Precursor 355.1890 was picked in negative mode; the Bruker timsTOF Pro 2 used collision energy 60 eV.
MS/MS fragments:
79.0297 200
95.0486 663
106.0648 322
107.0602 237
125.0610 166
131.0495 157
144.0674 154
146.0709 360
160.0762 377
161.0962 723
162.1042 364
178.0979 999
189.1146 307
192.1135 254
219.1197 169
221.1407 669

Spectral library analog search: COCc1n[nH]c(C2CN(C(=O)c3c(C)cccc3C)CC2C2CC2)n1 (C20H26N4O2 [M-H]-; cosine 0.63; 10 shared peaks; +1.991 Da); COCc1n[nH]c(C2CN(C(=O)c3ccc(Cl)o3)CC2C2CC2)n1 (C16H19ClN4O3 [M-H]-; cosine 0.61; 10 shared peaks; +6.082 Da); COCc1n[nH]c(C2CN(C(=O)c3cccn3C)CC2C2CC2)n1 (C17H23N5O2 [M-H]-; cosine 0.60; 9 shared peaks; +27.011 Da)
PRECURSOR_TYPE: [M-H]-
What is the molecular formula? C18H24N6O2
Which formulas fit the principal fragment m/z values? 162.1042 C9H12N3-; 79.0297 C4H3N2-
Can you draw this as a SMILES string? C1C(c2nc(COC)n[nH]2)C(C2CC2)CN1C(=O)c1cncnc1CC
